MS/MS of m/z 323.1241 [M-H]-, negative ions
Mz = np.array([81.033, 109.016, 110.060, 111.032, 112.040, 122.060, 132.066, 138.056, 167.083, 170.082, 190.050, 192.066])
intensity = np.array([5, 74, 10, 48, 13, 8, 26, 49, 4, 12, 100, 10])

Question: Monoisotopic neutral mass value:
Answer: 324.1321
Question: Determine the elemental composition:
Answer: C15H20N2O6
Question: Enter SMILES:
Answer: C(C(=O)O)N(CCOC)C(=O)C1CC(=O)N(Cc2ccco2)C1
Question: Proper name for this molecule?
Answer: 2-(1-{1-[(furan-2-yl)methyl]-5-oxopyrrolidin-3-yl}-N-(2-methoxyethyl)formamido)acetic acid
Question: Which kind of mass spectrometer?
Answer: Bruker timsTOF Pro 2
Question: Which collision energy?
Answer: 40 eV
Question: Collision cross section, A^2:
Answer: 180.3
